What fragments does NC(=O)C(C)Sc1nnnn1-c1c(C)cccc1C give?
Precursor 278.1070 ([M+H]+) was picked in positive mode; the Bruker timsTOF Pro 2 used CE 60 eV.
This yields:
77.0387 (60, C6H5+), 91.0545 (88, C7H7+), 103.0549 (30, C8H7+), 105.0700 (28, C8H9+), 106.0653 (38), 117.0575 (47), 118.0651 (57), 120.0815 (40), 130.0662 (23), 131.0610 (100), 145.0766 (93), 163.0326 (63), 164.0406 (33), 177.0480 (28)
CCS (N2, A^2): 158.2
